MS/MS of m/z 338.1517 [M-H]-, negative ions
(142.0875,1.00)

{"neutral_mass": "339.1583", "formula": "C19H21N3O3", "fragments": "142.0875 C7H12NO2-", "groups": "carboxylic acid, urea, benzene ring, pyridine, piperidine", "smiles": "O=C(O)CC1CCCN(C(=O)Nc2ccnc(-c3ccccc3)c2)C1", "instrument": "Bruker timsTOF Pro 2", "collision_energy": "40 eV", "ccs": "186.9"}
